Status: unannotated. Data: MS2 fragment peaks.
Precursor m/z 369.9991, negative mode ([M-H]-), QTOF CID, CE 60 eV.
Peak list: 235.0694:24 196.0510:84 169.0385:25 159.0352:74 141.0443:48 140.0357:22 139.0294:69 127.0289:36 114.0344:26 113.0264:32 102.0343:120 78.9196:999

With [M-H]- as the ion type, we get M = 369.9991 + 1.0073 = 371.0064.
The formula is C17H11BrFN3O (-1.6 ppm, RDBE 13).
Sub-formulas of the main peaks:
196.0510 C11H6N3O-, loss of C6H4BrF
159.0352 C9H4FN2-, loss of C8H6BrNO
141.0443 C9H5N2-, loss of C8H5BrFNO
139.0294 C9H3N2-, loss of C8H7BrFNO
113.0264 C8H3N-, loss of C9H7BrFN2O
102.0343 C7H4N-, loss of C10H6BrFN2O
78.9196 Br-, loss of C17H10FN3O; bromide
Rough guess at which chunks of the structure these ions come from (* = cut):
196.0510 *NCc1ncc(-c2ccc(C#N)cc2)o1
102.0343 *c1ccc(C#N)cc1
Best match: N#Cc1ccc(-c2cnc(CNc3ccc(F)c(Br)c3)o2)cc1 [C17H11BrFN3O]
